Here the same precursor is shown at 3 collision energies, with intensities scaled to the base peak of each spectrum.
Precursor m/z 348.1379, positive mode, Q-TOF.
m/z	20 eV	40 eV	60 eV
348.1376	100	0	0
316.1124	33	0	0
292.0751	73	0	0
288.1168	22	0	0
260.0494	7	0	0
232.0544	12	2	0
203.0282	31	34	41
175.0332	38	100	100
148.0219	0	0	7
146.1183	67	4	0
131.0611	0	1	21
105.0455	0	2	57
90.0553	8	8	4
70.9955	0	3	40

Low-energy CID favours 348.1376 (C17H22N3O3S+), whereas high-energy CID favours 175.0332 (C9H7N2S+).
adduct	[M+H]+
fragments	316.1124 C16H18N3O2S+; 292.0751 C13H14N3O3S+; 288.1168 C15H18N3OS+; 232.0544 C11H10N3OS+; 203.0282 C10H7N2OS+; 175.0332 C9H7N2S+; 146.1183 C7H16NO2+
formula	C17H21N3O3S
smiles	CCC(C)N(CC(=O)OC)C(=O)Cc1csc(-c2cccnc2)n1
